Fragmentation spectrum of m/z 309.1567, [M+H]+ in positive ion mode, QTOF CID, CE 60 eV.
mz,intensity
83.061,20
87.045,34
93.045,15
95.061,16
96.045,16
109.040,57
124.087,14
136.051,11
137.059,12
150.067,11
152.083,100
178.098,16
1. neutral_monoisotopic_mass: 308.1485
2. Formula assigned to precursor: C14H21N4O4+
3. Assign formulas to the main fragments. 152.083 C7H10N3O+, 109.040 C5H5N2O+, 87.045 C4H7O2+
4. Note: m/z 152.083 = C7H10N3O+
5. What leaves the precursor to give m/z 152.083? C7H11NO3
6. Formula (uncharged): C14H20N4O4
7. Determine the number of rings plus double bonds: 7
8. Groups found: amide, methoxy, aniline nitrogen, piperazine, pyrimidine
9. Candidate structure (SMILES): COc1ccnc(N2CCN(C(=O)C3COCCO3)CC2)n1
